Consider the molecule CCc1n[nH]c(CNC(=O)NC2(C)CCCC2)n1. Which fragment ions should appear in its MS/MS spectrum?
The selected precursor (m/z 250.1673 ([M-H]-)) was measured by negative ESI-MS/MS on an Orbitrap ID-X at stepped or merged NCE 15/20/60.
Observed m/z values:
S, >30%: [125.082]
M, 5-30%: [41.014	96.056	109.064	250.166]
W, <5%: [151.062]
